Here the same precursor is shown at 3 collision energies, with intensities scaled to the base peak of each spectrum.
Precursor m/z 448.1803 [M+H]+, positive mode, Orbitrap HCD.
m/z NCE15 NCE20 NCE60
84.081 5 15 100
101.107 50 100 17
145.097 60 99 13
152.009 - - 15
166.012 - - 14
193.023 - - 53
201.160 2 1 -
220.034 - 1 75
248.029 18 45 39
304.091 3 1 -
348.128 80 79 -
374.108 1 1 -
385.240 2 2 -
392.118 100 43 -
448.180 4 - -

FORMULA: C21H26FN5O3S
SMILES: CC(C)(C)OC(=O)NC1CCN(C(c2cccc(F)c2)c2sc3ncnn3c2O)CC1
